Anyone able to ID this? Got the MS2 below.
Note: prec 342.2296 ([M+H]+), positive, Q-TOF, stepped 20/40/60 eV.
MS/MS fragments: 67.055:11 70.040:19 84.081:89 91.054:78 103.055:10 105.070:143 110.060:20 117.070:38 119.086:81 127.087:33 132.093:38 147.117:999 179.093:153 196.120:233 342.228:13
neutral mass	341.2216
diagnostic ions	91.054 = benzyl/tropylium, 84.081 = tetrahydropyridinium (piperidine type)
formula	C19H27N5O
rdbe	9
smiles	CC(C)c1ccc(C(C)NC(=O)N2CCC(n3cncn3)CC2)cc1
name	N-{1-[4-(propan-2-yl)phenyl]ethyl}-4-(1H-1,2,4-triazol-1-yl)piperidine-1-carboxamide
